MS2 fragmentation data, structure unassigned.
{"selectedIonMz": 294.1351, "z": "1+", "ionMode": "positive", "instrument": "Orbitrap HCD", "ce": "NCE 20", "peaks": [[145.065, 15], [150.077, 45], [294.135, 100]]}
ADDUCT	[M+H-H2O]+
FORMULA	C16H17N5O2
SMILES	n1cnc2c(ncn2C)c1NCC1(O)CCOc2ccccc21
